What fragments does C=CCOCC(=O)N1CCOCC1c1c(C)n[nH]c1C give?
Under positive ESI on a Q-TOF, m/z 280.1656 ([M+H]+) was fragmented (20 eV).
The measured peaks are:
#m/z	Intensity	annotation
97.077	98	C5H9N2+
98.061	67	C5H8NO+
100.040	123	C4H6NO2+
100.076	108	C5H10NO+
102.056	45	C4H8NO2+
126.092	335	C7H12NO+
139.088	151	C7H11N2O+
142.087	999	C7H12NO2+
143.058	145
156.102	48	C8H14NO2+
184.098	688	C9H14NO3+
280.167	574	C14H22N3O3+
Ion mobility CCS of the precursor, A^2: 167.8
